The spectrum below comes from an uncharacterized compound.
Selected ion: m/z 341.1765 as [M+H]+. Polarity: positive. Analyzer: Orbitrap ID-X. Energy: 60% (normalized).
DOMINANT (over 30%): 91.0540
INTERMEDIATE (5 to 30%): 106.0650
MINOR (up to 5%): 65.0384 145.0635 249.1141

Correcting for [M+H]+, the parent compound comes out at 341.1765 - 1.0073 = 340.1692 Da.
5 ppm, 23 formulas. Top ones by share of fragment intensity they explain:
C22H20N4 +1.3 ppm, 100%
C14H21F5N4 +1.7 ppm, 100%
C12H18F2N10 +2.4 ppm, 100%
Rather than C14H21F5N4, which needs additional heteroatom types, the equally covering C22H20N4 is selected (+1.3 ppm, RDBE 15).
Fragment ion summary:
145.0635 C8H7N3+, loss of C14H14N
106.0650 C7H8N+, loss of C15H13N3
91.0540 C7H7+, loss of C15H14N4; benzyl/tropylium
What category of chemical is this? Benzodiazines
Name: DBeQ; Formula: C22H20N4; SMILES: c1ccc(CNc2nc(NCc3ccccc3)c3ccccc3n2)cc1
